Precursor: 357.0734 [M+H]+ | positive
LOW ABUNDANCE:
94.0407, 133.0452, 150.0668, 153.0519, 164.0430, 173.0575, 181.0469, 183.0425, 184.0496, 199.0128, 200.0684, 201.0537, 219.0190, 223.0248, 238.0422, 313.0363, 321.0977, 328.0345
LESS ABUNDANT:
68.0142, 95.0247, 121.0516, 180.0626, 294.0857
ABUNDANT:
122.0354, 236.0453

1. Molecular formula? C15H12ClF3N4O
2. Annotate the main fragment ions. 236.0453 C10H10ClF3N+, 219.0190 C10H7ClF3+, 122.0354 C5H4N3O+
3. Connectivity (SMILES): c1cc(Cl)c(C2(NC(=O)c3cncnc3N)CC2)cc1C(F)(F)F
4. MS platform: Bruker timsTOF Pro 2
5. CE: 40 eV
6. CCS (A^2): 183.0
